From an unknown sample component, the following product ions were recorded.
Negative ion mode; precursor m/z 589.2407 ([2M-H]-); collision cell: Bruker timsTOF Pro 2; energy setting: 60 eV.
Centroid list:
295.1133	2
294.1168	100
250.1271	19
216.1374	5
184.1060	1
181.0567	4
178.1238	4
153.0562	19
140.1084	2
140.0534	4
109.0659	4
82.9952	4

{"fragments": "294.1168 C15H20NO3S-, 250.1271 C14H20NOS-, 178.1238 C11H16NO-, 153.0562 C8H9O3-, 140.0534 C7H10NS-", "formula": "C15H21NO3S", "smiles": "CC(c1cccs1)N(C)C(=O)C1CCCC(C(=O)O)C1"}
